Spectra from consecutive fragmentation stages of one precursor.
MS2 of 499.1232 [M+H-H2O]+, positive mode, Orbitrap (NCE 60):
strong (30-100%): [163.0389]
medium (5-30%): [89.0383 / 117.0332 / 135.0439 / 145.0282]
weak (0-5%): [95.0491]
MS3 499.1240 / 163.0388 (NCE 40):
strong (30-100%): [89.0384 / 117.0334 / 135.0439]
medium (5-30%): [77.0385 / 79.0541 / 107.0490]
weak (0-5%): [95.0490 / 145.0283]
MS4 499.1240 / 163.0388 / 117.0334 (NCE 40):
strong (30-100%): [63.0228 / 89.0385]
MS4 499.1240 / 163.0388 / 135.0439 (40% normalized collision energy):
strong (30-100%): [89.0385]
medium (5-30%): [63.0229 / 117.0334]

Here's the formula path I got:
C25H23O11+, minus C16H16O8 gives C9H7O3+, minus CH2O2 gives C8H5O+
C25H23O11+, minus C16H16O8 gives C9H7O3+, minus CO gives C8H7O2+
1. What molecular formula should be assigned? C25H24O12
2. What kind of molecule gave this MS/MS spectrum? Alcohols and polyols
3. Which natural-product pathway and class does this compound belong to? Shikimates and Phenylpropanoids / Phenylpropanoids (C6-C3)
4. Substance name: Dicaffeoylquinic acid
5. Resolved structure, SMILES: C1(O)(C(=O)O)CC(OC(=O)C=Cc2ccc(O)c(O)c2)C(O)C(OC(=O)C=Cc2ccc(O)c(O)c2)C1
6. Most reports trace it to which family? Asteraceae
